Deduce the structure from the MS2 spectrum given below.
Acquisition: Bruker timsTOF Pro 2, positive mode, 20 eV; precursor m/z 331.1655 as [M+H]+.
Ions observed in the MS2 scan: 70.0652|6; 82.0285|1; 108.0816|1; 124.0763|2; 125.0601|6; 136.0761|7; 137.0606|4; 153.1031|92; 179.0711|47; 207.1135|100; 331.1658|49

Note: [M+H]+ assumed; M = 331.1655 - 1.0073 = 330.1582 Da.
At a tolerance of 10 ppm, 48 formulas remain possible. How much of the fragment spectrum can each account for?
C18H22N2O4 +0.8 ppm, 100%
C11H22N8O2S -1.3 ppm, 100%
C15H23FN2O5 -2.7 ppm, 100%
C13H23ClN6O2 +3.4 ppm, 100%
C12H23N6O3P +3.9 ppm, 100%
Tied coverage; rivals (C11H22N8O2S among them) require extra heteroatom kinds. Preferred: C18H22N2O4, +0.8 ppm, RDBE 9.
Assigned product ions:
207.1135 C11H15N2O2+, loss of C7H8O2
179.0711 C10H11O3+, loss of C8H12N2O
153.1031 C8H13N2O+, loss of C10H10O3
137.0606 C8H9O2+, loss of C10H14N2O2
136.0761 C8H10NO+, loss of C10H13NO3
125.0601 C7H9O2+, loss of C11H14N2O2
70.0652 C4H8N+, loss of C14H15NO4; pyrrolinium (proline/pyrrolidine immonium)
Cleavage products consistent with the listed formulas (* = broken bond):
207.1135 *CCC(=O)N1CCCC1c1cc(C)no1
179.0711 *C(=O)CCOc1cccc(OC)c1
153.1031 *N1CCCC1c1cc(C)no1
137.0606 *COc1cccc(OC)c1
Hence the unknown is COc1cccc(OCCC(=O)N2CCCC2c2cc(C)no2)c1, corresponding to C18H22N2O4.
